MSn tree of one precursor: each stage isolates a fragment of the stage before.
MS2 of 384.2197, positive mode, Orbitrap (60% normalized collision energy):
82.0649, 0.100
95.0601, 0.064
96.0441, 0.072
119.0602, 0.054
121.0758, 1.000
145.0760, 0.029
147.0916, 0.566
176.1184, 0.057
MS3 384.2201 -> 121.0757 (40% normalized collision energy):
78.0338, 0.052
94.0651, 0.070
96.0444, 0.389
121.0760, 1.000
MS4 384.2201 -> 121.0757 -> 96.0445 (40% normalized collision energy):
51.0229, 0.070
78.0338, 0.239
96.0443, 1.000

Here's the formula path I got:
C21H27FN5O+ -(C14H18FN3O)-> C7H9N2+
adduct	[M+H]+
formula	C21H26FN5O
smiles	CN1CCCN(C(=O)CN2CCN(c3ccccn3)CC2)c2ccc(F)cc21
